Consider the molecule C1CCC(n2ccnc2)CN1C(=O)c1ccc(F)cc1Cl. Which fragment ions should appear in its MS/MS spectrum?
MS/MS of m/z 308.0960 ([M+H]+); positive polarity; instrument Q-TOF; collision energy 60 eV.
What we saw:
156.9860 100
128.9909 96
108.9844 12
74.0150 3
93.0136 2
CCS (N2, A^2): 164.7
